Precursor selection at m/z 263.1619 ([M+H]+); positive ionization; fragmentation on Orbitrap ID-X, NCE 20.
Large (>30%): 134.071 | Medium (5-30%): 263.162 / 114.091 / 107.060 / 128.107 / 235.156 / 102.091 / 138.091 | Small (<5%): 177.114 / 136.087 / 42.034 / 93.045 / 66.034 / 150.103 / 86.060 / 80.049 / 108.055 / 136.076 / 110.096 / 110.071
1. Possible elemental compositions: C14H21F3O (+0.7 ppm), C12H18N6O (+1.6 ppm), C9H19FN6O2 (-2.8 ppm), C10H23N4O2P (-4.7 ppm); 5 CHNOPSFCl formulas within 5 ppm
2. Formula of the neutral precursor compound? C12H18N6O
3. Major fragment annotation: 134.071 C7H8N3+; 114.091 C6H12NO+; 102.091 C5H12NO+
4. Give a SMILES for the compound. CC1COCCN1Cc1cn(-c2cnn(C)c2)nn1
